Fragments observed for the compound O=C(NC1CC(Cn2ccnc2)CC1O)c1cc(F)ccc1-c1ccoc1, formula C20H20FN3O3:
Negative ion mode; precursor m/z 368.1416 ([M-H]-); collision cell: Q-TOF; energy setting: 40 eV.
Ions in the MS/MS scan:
 Peak m/z  Relative     label
-----------------------------
 161.0403         9  C10H6FO-
 174.0358         4 C10H5FNO-
 175.0434         8 C10H6FNO-
 176.0515        15 C10H7FNO-
 177.0360         3 C10H6FO2-
 202.0302         6
 203.0388       100 C11H6FNO2-
 204.0467        57 C11H7FNO2-
